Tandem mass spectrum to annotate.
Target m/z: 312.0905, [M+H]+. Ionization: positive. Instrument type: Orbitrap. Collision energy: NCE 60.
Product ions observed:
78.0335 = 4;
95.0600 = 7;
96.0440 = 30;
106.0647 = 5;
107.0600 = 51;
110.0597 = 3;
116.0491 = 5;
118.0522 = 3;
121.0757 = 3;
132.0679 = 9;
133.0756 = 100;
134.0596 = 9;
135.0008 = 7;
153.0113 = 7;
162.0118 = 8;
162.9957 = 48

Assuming [M+H]+, subtracting the adduct gives 312.0905 - 1.0073 = 311.0832 Da for the neutral.
Tolerance 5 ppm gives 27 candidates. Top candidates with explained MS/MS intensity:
C12H11F2N5O3 +0.7 ppm, 79%
C15H13N5OS -2.8 ppm, 100%
C9H12F3N5O4 -2.9 ppm, 96%
Formula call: C15H13N5OS | -2.8 ppm | RDBE 12
Product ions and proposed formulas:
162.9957 C7H3N2OS+, loss of C8H11N3
162.0118 C7H4N3S+, loss of C8H10N2O
133.0756 C8H9N2+, loss of C7H5N3OS
132.0679 C8H8N2+, loss of C7H6N3OS
107.0600 C6H7N2+, loss of C9H7N3OS
Candidate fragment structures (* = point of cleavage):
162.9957 *C(=O)c1ccc2nsnc2c1
133.0756 *C1CN(c2ccccn2)C1
132.0679 *C1CN(c2ccccn2)C1
This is N-[1-(pyridin-2-yl)azetidin-3-yl]-2,1,3-benzothiadiazole-5-carboxamide (C15H13N5OS): c12ccc(C(=O)NC3CN(c4ccccn4)C3)cc1nsn2
